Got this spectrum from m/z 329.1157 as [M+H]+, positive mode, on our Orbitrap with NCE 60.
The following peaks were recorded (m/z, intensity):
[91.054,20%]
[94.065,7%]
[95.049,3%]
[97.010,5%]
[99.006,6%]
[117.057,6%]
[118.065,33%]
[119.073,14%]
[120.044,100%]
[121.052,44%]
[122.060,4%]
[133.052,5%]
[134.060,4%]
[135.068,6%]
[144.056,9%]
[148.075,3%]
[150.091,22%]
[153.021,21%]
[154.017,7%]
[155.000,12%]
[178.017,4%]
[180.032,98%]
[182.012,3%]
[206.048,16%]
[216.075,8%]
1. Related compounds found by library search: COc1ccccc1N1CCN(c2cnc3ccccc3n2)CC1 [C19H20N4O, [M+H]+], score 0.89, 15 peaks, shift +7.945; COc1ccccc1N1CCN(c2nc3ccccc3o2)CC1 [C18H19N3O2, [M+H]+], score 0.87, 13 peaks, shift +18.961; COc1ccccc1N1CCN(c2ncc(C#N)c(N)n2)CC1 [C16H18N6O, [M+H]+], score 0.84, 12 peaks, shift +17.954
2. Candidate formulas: C13H22ClFO6 (-1.4 ppm), C17H17ClN4O (-2.0 ppm), C14H26ClFOS2 (-4.1 ppm), C14H17FN2O6 (+4.1 ppm); 36 CHNOPSFCl formulas within 5 ppm
3. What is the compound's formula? C17H17ClN4O
4. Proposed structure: Clc1cc(C#N)cnc1N1CCN(c2ccccc2OC)CC1
